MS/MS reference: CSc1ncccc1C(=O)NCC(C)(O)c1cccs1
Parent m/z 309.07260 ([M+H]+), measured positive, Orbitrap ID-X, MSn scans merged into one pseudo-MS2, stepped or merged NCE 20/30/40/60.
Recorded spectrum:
152.01632; 999 "C7H6NOS+" | 78.03369; 584 "C5H4N+" | 96.04420; 551 | 124.02136; 478 "C6H6NS+" | 51.02288; 283 | 80.04930; 247 "C5H6N+" | 291.06222; 111 "C14H15N2OS2+" | 44.97931; 105 "CHS+" | 97.01049; 70 "C5H5S+" | 53.03852; 70 |
309.07266; 45 "C14H17N2O2S2+"
